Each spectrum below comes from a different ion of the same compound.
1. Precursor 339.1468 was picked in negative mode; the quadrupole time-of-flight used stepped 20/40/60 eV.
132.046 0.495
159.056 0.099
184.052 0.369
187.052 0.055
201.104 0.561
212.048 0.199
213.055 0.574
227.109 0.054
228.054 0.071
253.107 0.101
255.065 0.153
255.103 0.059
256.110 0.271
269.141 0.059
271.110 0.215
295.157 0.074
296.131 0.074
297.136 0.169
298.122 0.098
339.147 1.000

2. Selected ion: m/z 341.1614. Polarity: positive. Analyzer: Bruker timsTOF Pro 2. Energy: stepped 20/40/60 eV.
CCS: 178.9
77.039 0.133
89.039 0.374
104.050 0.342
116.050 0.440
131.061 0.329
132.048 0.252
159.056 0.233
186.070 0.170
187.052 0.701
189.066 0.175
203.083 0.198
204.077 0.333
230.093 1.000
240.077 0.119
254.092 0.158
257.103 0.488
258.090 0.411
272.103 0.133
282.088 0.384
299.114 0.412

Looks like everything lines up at 340.1541 from 339.1468 as [M-H]-, 340.1541 from 341.1614 as [M+H]+ neutral.
Formula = C18H20N4O3
Fragments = from the [M-H]- precursor, 298.122 C16H16N3O3-, 297.136 C16H17N4O2-, 201.104 C12H13N2O-, 184.052 C10H6N3O-, 159.056 C9H7N2O-
Smiles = Cc1noc(C)c1NC(=O)c1cc(C2CC2)nc2onc(C(C)C)c12
